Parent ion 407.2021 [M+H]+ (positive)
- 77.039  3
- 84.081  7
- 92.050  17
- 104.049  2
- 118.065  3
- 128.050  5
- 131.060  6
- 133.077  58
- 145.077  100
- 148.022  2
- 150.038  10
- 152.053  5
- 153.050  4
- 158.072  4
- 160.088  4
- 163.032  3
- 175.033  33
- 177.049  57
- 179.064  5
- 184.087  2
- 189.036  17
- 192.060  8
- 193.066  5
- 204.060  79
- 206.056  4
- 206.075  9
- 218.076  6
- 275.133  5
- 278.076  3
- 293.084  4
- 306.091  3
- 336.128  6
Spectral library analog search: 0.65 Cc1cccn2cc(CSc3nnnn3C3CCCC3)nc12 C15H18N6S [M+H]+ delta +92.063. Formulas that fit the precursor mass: C24H29F3S (+1.5 ppm), C22H26N6S (+2.1 ppm), C21H31ClN4S (-2.4 ppm), C17H30F4O6 (-7.5 ppm), C15H31N6O3PS (+7.9 ppm); 109 CHNOPSFCl formulas within 10 ppm. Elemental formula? C22H26N6S. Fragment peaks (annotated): 204.060 C10H10N3S+, 145.077 C9H9N2+, 133.077 C8H9N2+. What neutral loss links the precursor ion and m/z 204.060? C12H17N3. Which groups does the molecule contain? tertiary amine, benzene ring, pyrrolidine, thiophene, imidazole, pyrimidine. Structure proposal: Cc1sc2nc(CN3CCCC3)nc(NCc3nc4ccccc4n3C)c2c1C. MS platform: Bruker timsTOF Pro 2. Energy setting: 60 eV. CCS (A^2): 196.7.
